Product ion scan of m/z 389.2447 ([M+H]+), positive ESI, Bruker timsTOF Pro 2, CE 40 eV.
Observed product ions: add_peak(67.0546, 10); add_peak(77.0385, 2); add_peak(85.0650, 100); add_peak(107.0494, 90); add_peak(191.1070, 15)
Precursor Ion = C22H33N2O4+
Formula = C22H32N2O4
Rdbe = 8
Groups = amide, tertiary amine, benzene ring, piperidine, morpholine
Smiles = O=C(C1CCCCN1Cc1ccc(OCC2CCCO2)cc1)N1CCOCC1
